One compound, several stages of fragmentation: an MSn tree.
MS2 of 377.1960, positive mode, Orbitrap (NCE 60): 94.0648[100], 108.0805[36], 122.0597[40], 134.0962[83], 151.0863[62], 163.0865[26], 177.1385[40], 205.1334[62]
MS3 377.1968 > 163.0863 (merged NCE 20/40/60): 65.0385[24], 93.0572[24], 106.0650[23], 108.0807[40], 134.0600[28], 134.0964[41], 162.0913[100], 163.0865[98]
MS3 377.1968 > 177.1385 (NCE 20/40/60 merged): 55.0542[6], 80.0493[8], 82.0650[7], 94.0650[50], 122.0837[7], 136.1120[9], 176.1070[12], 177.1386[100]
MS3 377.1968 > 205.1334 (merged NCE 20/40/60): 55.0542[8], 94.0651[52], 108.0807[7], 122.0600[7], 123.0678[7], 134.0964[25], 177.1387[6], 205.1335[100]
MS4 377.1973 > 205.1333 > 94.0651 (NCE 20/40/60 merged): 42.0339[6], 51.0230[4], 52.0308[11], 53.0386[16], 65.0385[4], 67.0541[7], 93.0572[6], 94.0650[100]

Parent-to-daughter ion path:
C22H25N4O2+ -(C13H14N2O)-> C9H11N2O+
C22H25N4O2+ -(C11H8N2O2)-> C11H17N2+
C22H25N4O2+ -(C10H8N2O)-> C12H17N2O+ -(C6H9NO)-> C6H8N+
- What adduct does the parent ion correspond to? [M+H]+
- Formula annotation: C22H24N4O2
- What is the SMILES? Cn1ccc(CN2CCC(n3nc(-c4ccccc4)ccc3=O)CC2)cc1=O
